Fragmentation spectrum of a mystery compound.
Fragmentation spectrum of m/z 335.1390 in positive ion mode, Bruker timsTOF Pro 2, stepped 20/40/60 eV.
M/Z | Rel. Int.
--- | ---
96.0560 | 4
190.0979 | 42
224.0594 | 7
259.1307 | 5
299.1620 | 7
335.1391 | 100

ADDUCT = [M+H]+
FORMULA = C15H19ClN6O
SMILES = Cn1ncc(N2CCC(c3nncn3C3CC3)CC2)c(Cl)c1=O
